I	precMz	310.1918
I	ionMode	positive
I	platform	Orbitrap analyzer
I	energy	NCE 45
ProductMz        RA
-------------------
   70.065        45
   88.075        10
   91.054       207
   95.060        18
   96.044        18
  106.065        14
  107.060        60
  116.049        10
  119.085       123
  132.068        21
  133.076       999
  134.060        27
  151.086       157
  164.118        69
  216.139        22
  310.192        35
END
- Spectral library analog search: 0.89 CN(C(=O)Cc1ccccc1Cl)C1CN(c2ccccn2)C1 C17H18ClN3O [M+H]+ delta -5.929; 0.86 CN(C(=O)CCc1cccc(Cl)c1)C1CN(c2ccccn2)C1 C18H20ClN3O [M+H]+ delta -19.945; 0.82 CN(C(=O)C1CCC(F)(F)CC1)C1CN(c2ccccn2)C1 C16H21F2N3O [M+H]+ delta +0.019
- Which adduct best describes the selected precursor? [M+H]+
- So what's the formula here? C19H23N3O
- Parent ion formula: C19H24N3O+
- Compound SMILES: CCC(C(=O)N(C)C1CN(c2ccccn2)C1)c1ccccc1
